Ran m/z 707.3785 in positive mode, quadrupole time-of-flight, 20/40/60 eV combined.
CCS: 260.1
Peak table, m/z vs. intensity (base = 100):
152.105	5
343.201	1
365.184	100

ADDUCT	[2M+Na]+
FORMULA	C20H26N2O3
SMILES	COc1ccc2cc(CNC(=O)N(CCCCO)C3CC3)ccc2c1
NAME	3-cyclopropyl-3-(4-hydroxybutyl)-1-[(6-methoxynaphthalen-2-yl)methyl]urea
